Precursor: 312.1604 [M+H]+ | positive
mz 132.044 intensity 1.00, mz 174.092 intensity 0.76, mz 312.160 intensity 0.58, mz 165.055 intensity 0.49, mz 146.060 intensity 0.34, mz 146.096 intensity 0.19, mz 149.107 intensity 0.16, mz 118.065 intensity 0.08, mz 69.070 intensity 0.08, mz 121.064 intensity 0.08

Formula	C19H21NO3
Rdbe	10
Smiles	c1(C)ccc(OC(=O)CCC(=O)NC(C)c2ccccc2)cc1
Instrument	Orbitrap ID-X
Collision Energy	30% (normalized)
